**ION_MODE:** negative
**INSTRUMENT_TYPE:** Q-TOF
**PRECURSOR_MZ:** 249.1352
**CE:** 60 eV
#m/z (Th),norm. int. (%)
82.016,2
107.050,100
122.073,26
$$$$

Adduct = [M-H]-
Neutral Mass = 250.1430
Candidate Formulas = C7H19ClN8 (+1.4 ppm), C12H18N4O2 (-2.0 ppm), C10H23N2O3P (-8.6 ppm), C11H23ClN2O2 (-9.3 ppm); 10 CHNOPSFCl formulas within 10 ppm
Formula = C12H18N4O2
Fragments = 122.073 C6H8N3-
Smiles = CCc1ncc(NC(=O)NC2(CO)CCC2)cn1
Name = 1-(2-ethylpyrimidin-5-yl)-3-[1-(hydroxymethyl)cyclobutyl]urea
